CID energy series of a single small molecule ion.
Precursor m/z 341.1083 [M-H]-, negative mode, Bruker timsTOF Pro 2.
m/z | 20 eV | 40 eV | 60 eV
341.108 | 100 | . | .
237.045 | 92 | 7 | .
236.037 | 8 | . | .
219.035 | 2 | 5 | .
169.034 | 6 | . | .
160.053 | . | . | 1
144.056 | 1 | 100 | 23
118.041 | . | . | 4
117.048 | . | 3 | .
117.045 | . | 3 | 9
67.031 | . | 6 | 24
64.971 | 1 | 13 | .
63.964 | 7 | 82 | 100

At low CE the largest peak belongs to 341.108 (C17H17N4O2S-); by high CE, 63.964 (O2S-) is largest.
Formula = C17H18N4O2S
Smiles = Cc1ccccc1CS(=O)(=O)NCc1ccc(-n2cccn2)nc1
